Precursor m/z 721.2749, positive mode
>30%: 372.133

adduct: [2M+Na]+
formula: C20H19N3O3
instrument: Bruker timsTOF Pro 2
collision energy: 40 eV
ccs: 248.9
